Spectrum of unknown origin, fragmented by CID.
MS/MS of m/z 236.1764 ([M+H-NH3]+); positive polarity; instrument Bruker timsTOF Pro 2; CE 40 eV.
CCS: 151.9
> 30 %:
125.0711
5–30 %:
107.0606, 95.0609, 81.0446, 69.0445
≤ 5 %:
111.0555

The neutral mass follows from [M+H-NH3]+ as 236.1764 + 16.0193 = 252.1957 Da.
For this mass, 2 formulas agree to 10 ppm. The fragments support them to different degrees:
C10H25FN4O2 -1.9 ppm, 0%
C13H24N4O +2.6 ppm, 100%
Fragment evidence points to C13H24N4O; deviation +2.6 ppm, 4 rings plus double bonds.
Subformula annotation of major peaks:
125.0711 C6H9N2O+, loss of C7H13N
107.0606 C6H7N2+, loss of C7H15NO
95.0609 C5H7N2+, loss of C8H15NO
81.0446 C4H5N2+, loss of C9H17NO
69.0445 C3H5N2+, loss of C10H17NO
Assign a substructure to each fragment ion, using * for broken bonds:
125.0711 *CC(O)Cn1cccn1
107.0606 *CC(*)Cn1cccn1
95.0609 *C(*)Cn1cccn1
81.0446 *Cn1cccn1
These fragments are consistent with 1-(3-aminoazocan-1-yl)-3-(1H-pyrazol-1-yl)propan-2-ol, C13H24N4O (NC1CCCCCN(CC(O)Cn2cccn2)C1).
